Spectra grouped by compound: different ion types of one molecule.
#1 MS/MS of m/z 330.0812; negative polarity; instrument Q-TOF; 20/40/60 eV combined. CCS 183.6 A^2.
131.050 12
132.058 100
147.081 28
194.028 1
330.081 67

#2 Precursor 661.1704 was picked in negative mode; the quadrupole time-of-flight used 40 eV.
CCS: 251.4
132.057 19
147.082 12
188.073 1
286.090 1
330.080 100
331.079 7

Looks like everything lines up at 331.0885 from 330.0812 as [M-H]-; 331.0888 from 661.1704 as [2M-H]- neutral.
Molecular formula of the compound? C17H17NO4S
Key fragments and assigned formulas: from the [2M-H]- precursor, 330.080 C17H16NO4S-; 147.082 C10H11O-; 132.057 C9H8O-
Compound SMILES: COc1ccc(C2C(C(=O)O)CC(=O)N2Cc2ccsc2)cc1
Title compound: 2-(4-methoxyphenyl)-5-oxo-1-[(thiophen-3-yl)methyl]pyrrolidine-3-carboxylic acid
